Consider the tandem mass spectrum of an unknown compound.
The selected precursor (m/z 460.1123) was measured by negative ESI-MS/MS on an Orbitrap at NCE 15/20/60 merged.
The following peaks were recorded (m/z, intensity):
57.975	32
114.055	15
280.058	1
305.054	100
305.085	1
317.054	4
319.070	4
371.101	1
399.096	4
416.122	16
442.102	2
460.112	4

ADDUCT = [M-H]-
NEUTRAL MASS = 461.1209
PRECURSOR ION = C25H19FN3O3S-
FRAGMENTS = 416.122 C24H19FN3OS-; 305.054 C18H10FN2S-; 57.975 CNS-
NEUTRAL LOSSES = CO2 (carbon dioxide) to 416.122
FORMULA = C25H20FN3O3S
RDBE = 17
GROUPS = carboxylic acid, amide, nitrile, thioether, benzene ring, pyridine, pyrrolidine
SMILES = N#Cc1c(-c2ccc(F)cc2)cc(-c2ccccc2)nc1SCC(=O)N1CCCC1C(=O)O
